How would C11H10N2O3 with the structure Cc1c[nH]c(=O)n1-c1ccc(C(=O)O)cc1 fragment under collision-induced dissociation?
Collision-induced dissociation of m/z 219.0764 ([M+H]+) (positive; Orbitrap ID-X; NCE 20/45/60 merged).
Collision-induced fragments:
65.038	53
95.049	78
117.057	334
130.065	114
132.081	122
145.076	61
173.071	64
219.076	999
